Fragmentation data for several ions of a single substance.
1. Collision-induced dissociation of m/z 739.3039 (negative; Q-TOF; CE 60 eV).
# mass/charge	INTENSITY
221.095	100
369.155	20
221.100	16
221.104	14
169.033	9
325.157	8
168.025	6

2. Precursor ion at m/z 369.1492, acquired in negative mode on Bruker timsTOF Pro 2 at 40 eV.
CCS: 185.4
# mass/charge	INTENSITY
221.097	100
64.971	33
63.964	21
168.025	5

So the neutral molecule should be 370.1556 from 739.3039 as [2M-H]-, 370.1565 from 369.1492 as [M-H]-.
1. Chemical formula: C17H26N2O5S
2. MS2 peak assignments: from the [M-H]- precursor, 168.025 C8H8O2S-, 64.971 HO2S-, 63.964 O2S-
3. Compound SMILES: O=C(O)c1cc(S(=O)(=O)N(C)CC2CC(OC)CN2C)c(C)cc1C
